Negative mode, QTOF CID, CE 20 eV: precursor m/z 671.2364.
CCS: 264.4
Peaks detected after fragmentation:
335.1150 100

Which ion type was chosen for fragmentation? [2M-H]-. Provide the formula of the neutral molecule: C18H16N4O3. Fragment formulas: 335.1150 C18H15N4O3-.
